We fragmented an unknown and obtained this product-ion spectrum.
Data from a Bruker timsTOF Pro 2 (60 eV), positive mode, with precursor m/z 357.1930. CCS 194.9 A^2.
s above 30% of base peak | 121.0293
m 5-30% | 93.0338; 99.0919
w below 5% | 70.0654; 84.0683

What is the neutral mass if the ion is [M+H]+? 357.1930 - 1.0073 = 356.1857 Da.
Within 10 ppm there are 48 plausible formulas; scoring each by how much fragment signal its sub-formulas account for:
C12H24N10OS +0.6 ppm, 100%
C16H25FN4O4 -0.7 ppm, 100%
C17H29N2O4P -2.2 ppm, 100%
C19H24N4O3 +2.5 ppm, 100%
C18H29ClN2O3 -2.7 ppm, 100%
Coverage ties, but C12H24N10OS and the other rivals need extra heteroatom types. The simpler C19H24N4O3 is right (+2.5 ppm; RDBE 10).
Annotated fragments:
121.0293 C7H5O2+, loss of C12H20N4O
99.0919 C5H11N2+, loss of C14H14N2O3
93.0338 C6H5O+, loss of C13H20N4O2
Record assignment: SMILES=N1(C(=O)c2ccc(O)cc2)CCN(Cc2nc(C3CCCC3)no2)CC1; formula=C19H24N4O3
